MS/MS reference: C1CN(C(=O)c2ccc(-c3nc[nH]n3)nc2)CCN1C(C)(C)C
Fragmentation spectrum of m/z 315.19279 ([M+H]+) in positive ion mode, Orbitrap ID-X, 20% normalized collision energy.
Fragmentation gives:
STRONG, > 30 % | 259.13049
MEDIUM, 5–30 % | 57.06976, 173.04605, 315.19327
WEAK, ≤ 5 % | 216.08826
